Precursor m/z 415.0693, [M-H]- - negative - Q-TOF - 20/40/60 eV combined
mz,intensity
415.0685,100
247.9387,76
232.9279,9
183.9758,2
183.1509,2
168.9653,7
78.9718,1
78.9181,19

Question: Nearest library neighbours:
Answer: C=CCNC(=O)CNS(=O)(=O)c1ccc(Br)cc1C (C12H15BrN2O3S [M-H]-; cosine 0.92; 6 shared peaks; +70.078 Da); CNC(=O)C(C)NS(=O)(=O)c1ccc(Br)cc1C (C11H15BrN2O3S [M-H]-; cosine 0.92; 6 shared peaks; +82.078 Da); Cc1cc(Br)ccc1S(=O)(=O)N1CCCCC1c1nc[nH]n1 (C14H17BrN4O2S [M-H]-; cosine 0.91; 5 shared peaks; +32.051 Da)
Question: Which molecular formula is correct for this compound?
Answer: C17H25BrN2O3S
Question: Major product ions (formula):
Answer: 247.9387 C7H7BrNO2S-, 232.9279 C7H6BrO2S-, 78.9181 Br-
Question: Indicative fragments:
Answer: 78.9181 = bromide
Question: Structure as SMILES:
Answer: Cc1cc(Br)ccc1S(=O)(=O)NC(C)(C)C(=O)NCC1CCCC1
Question: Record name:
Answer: 2-(4-bromo-2-methylbenzenesulfonamido)-N-(cyclopentylmethyl)-2-methylpropanamide
